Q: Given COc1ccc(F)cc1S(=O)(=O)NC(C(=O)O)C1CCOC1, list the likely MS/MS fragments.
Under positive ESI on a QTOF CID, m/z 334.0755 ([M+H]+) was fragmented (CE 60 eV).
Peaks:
>30%: 95.030 [C6H4F+]
5-30%: 74.015 [C6H2+] / 75.024 / 77.039 [C6H5+] / 82.022 [C5H3F+] / 82.066 [C5H8N+] / 97.046 [C6H6F+] / 110.017 [C6H3FO+] / 113.040 [C6H6FO+]
<5%: 70.066 [C4H8N+] / 71.050 [C4H7O+] / 83.049 [C5H7O+] / 123.036 [C3H9NO2S+]
